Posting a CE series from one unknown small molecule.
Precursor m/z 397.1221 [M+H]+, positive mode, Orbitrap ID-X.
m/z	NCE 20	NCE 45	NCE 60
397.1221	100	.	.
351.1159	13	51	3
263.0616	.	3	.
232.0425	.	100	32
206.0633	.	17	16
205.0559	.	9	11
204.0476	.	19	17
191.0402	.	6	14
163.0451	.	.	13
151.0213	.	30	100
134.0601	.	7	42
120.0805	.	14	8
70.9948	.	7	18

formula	C21H20N2O4S
class	Organic acids and derivatives > Carboxylic acids and derivatives > Amino acids, peptides, and analogues
smiles	COc1cccc(-c2nc(C)c(C(=O)NC(Cc3ccccc3)C(=O)O)s2)c1
name	EiM08-12838
